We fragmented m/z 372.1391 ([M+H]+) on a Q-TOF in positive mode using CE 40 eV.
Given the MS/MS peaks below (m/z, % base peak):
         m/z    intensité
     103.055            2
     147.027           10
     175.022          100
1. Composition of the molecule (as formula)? C19H21N3O3S
2. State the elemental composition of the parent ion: C19H22N3O3S+
3. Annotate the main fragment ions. 175.022 C10H7OS+, 147.027 C9H7S+
4. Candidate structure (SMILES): Cc1ccc2sc(C(=O)N3CCOCC3c3nnc(C(C)C)o3)cc2c1
